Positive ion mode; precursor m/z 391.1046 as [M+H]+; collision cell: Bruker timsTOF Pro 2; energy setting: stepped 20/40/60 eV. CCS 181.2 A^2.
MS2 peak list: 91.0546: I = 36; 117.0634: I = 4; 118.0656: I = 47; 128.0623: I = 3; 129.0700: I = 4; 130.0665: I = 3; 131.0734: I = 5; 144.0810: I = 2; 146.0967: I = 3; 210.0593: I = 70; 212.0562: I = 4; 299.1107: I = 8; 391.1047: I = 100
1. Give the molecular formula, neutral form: C18H16F2N4O2S
2. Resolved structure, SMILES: O=S1(=O)CCCN1c1cccc(CNc2ncnc3cc(F)c(F)cc23)c1
